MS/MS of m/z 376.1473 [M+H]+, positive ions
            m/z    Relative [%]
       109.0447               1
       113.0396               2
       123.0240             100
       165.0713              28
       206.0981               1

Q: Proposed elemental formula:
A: C21H23ClFNO2
Q: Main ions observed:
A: 165.0713 C10H10FO+, 123.0240 C7H4FO+
Q: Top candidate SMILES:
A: O=C(CCCN1CCC(O)(c2ccc(Cl)cc2)CC1)c1ccc(F)cc1
Q: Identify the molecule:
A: haloperidol
Q: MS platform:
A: Orbitrap ID-X
Q: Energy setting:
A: NCE 60%
